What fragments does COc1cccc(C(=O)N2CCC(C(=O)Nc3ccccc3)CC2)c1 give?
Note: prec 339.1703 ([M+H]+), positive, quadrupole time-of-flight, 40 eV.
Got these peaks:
135.0446 999 <C8H7O2+>
107.0494 369 <C7H7O+>
77.0387 136 <C6H5+>
92.0256 62 <C6H4O+>
CCS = 186.1
